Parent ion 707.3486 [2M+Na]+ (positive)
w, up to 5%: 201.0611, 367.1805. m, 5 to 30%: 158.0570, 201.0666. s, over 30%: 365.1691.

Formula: C17H22N6O2
Precursor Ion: C34H44N12NaO4+
Fragments: 201.0666 C11H9N2O2+; 158.0570 C8H9NNaO+
Groups: urea; pyridine; piperazine; pyrimidine
Smiles: O=c1[nH]c(C)cc(C)c1CNC(=O)N1CCN(c2ncccn2)CC1
Instrument: Bruker timsTOF Pro 2
Collision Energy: 40 eV
Ccs: 257.9
